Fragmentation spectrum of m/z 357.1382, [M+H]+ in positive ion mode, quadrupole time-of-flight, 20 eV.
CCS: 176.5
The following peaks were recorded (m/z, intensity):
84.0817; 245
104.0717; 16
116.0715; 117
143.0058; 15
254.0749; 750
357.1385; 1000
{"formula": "C17H22ClFN2O3", "smiles": "C(=O)(Cc1ccc(F)cc1Cl)N1CCC(N(CC)CC(=O)O)CC1"}
